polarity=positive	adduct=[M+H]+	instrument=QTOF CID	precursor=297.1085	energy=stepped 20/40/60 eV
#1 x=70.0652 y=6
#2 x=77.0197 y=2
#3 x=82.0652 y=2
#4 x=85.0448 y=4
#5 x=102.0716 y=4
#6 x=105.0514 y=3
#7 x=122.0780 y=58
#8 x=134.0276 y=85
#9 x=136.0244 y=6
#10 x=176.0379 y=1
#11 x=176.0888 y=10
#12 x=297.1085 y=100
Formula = C11H18F2N2O3S
Groups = amide, sulfonamide
Name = 2-{3-[3-(2,2-difluoroethyl)azetidin-1-yl]-3-oxopropyl}-1lambda6,2-thiazolidine-1,1-dione
Smiles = O=C(CCN1CCCS1(=O)=O)N1CC(CC(F)F)C1
